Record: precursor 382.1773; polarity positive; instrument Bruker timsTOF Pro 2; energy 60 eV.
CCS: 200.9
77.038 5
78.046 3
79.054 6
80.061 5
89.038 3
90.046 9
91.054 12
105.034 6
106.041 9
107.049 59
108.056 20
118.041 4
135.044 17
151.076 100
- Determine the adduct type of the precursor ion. [M+H]+
- Best-fit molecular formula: C21H23N3O4
- Which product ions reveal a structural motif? 107.049 = hydroxybenzyl, 91.054 = benzyl/tropylium, 77.038 = phenyl
- Connectivity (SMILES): CCOc1ccc(-n2ccnc(NCc3ccc(OC)c(OC)c3)c2=O)cc1
- Common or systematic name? 3-{[(3,4-dimethoxyphenyl)methyl]amino}-1-(4-ethoxyphenyl)-1,2-dihydropyrazin-2-one
